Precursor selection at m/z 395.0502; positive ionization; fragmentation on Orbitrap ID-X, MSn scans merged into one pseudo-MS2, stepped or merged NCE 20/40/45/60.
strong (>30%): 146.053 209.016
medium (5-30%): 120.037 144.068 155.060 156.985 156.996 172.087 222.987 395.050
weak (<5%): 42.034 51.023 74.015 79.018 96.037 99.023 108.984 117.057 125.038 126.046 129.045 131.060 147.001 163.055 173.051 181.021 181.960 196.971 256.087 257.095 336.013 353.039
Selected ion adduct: [M+H]+
Fragment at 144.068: C9H8N2+
Loss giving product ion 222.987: C10H8N2O
Elemental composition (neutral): C19H15BrN4O
DBE: 14
Can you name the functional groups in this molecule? amide, benzene ring, aryl bromide
Annotation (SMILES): c1cc2nccnc2cc1C1CC(c2ccc(Br)cc2)=NN1C(C)=O
